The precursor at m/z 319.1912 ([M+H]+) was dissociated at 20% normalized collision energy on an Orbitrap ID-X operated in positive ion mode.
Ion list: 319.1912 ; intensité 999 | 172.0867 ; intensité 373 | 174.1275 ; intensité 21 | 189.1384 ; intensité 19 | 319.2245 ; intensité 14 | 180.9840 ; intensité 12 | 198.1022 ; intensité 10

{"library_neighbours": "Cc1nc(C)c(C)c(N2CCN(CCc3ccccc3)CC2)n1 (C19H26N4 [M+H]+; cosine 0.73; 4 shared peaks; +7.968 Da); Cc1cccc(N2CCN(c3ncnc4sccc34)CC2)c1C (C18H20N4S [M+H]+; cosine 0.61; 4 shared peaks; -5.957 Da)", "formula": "C20H22N4", "precursor_ion": "C20H23N4+", "fragments": "172.0867 C10H10N3+", "smiles": "c1cccc(CCN2CCN(c3ncnc4ccccc34)CC2)c1"}
